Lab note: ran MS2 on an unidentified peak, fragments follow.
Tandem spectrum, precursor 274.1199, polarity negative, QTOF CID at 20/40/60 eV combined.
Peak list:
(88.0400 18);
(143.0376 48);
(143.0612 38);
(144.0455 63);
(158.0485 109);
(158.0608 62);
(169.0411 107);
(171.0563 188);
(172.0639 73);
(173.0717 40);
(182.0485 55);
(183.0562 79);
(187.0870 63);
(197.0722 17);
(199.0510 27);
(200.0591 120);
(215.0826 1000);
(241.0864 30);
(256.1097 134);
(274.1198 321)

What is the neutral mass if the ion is [M-H]-? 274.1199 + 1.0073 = 275.1272 Da.
Accurate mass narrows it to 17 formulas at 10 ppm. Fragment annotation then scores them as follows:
C6H19ClFN7O2 -0.4 ppm, 73%
C14H17N3O3 +0.7 ppm, 100%
C8H18N7O2P +4.4 ppm, 93%
Going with C14H17N3O3 here - most fragments fit it, +0.7 ppm off, RDBE 8.
Consistent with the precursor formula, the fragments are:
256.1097 C14H14N3O2-, loss of water (H2O)
215.0826 C12H11N2O2-, loss of C2H5NO
200.0591 C11H8N2O2-, loss of C3H8NO
183.0562 C11H7N2O-, loss of C3H9NO2
171.0563 C10H7N2O-, loss of C4H9NO2
169.0411 C10H5N2O-, loss of C4H11NO2
158.0485 C9H6N2O-, loss of C5H10NO2
Each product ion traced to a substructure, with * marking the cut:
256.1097 *C(CNc1ccnc2ccc(OC)cc12)C(=O)NC
215.0826 *C(O)CNc1ccnc2ccc(OC)cc12
200.0591 *Oc1ccc2nccc(NCC(*)O)c2c1
183.0562 *c1ccc2nccc(NCC(*)O)c2c1
Verdict: CNC(=O)C(O)CNc1ccnc2ccc(OC)cc12 (formula C14H17N3O3).
